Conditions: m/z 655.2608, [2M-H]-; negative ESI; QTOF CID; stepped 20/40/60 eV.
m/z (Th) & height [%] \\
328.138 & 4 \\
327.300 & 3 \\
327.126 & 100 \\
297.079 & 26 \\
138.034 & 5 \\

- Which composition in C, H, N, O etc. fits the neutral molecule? C17H17FN4O2
- Assigned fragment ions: 327.126 C17H16FN4O2-
